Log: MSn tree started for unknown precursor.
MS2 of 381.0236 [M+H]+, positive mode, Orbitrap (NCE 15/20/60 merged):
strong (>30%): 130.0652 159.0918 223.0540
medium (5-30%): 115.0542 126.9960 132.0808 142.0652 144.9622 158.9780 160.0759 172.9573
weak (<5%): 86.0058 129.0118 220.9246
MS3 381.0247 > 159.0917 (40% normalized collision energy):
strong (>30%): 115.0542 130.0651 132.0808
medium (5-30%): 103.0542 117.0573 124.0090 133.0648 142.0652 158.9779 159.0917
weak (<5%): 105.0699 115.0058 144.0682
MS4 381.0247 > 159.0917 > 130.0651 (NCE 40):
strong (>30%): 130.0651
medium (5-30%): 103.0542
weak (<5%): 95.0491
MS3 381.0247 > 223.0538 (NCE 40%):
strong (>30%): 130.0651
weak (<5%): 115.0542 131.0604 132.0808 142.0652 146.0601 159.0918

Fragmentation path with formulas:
C15H14ClN4O2S2+ -(C5H3ClN2O2S2)-> C10H11N2+ -(CH3N)-> C9H8N+
C15H14ClN4O2S2+ -(C5H3ClN2S)-> C10H11N2O2S+
Empirical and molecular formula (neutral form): C15H13ClN4O2S2. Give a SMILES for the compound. NCCc1cn(S(=O)(=O)c2c(Cl)nc3sccn23)c2ccccc12.
